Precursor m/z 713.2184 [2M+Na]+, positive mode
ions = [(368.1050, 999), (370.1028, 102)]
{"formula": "C17H19N3O3S", "instrument": "Bruker timsTOF Pro 2", "collision_energy": "20/40/60 eV combined", "ccs": "263.2"}
